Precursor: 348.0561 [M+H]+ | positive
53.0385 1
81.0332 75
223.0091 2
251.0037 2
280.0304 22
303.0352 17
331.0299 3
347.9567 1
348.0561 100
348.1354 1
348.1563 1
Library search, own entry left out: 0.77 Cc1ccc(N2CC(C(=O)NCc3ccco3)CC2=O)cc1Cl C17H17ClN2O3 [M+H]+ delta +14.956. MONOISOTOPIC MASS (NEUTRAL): 347.0495. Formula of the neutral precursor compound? C16H14ClN3O2S. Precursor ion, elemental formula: C16H15ClN3O2S+. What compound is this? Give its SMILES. c1coc(CNC(=O)Cc2csc(Nc3cccc(Cl)c3)n2)c1. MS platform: Orbitrap ID-X. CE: NCE 15%.
